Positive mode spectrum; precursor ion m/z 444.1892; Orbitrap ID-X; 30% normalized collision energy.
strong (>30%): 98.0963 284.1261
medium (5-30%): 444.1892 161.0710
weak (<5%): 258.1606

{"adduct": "[M+H]+", "formula": "C24H24F3N3O2", "smiles": "Cc1nc2ccccc2c(=O)n1CC1CCN(C(=O)Cc2cccc(C(F)(F)F)c2)CC1"}
